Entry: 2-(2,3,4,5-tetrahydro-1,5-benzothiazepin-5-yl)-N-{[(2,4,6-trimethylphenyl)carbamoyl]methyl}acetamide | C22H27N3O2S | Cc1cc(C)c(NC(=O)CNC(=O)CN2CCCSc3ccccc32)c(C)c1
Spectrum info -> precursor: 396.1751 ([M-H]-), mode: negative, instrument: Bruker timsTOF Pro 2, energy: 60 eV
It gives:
```
#1 134.0067 -- 6
#2 134.0978 -- 100
#3 136.0229 -- 15
#4 144.0822 -- 25
#5 157.0899 -- 12
#6 173.1088 -- 77
#7 191.1204 -- 38
```
Ion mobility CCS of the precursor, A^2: 199.9
